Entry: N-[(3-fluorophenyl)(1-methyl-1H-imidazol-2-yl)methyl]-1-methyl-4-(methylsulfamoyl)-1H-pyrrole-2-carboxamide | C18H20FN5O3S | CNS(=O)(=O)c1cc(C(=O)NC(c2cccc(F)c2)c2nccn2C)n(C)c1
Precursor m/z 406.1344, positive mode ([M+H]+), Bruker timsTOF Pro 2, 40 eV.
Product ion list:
SMALL PEAKS [<5%]:
188.075
MID-SIZE PEAKS [5-30%]:
148.056 201.034
BIG PEAKS [>30%]:
189.083
CCS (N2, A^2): 203.0
